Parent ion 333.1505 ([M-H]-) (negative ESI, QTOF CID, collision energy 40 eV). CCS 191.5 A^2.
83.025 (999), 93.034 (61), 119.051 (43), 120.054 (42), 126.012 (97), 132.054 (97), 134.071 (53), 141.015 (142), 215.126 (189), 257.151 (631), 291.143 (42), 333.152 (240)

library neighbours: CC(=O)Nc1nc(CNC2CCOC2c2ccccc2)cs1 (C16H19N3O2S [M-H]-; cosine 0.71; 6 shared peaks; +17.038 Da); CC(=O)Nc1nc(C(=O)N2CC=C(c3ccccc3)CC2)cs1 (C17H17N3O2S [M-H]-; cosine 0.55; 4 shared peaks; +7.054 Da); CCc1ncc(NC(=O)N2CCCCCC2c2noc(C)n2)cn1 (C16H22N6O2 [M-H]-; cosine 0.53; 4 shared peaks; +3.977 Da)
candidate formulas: C15H22N6OS (+0.6 ppm), C22H22O3 (+2.6 ppm), C10H17F3N10 (-3.6 ppm), C14H27ClN4OS (-4.9 ppm), C16H27ClO5 (+9.2 ppm); 45 CHNOPSFCl formulas within 10 ppm
formula: C15H22N6OS
precursor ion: C15H21N6OS-
fragments: 134.071 C7H8N3-; 132.054 C7H6N3-; 126.012 C4H4N3S-
smiles: CC(=O)Nc1nc(CNC2CCc3nc(C(C)C)nn3C2)cs1
